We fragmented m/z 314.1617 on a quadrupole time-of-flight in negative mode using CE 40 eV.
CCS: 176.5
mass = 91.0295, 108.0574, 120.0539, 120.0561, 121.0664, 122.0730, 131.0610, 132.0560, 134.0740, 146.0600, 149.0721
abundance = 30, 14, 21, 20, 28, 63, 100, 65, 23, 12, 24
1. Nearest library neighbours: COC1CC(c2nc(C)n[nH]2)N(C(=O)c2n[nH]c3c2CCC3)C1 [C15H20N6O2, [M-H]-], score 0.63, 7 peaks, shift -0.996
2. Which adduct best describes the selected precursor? [M-H]-
3. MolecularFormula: C16H21N5O2
4. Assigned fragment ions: 132.0560 C7H6N3-, 131.0610 C8H7N2-, 122.0730 C6H8N3-
5. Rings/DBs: 9
6. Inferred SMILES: Cc1cc(C(=O)N2CC(OC)CC2c2nc(C)n[nH]2)ncc1C
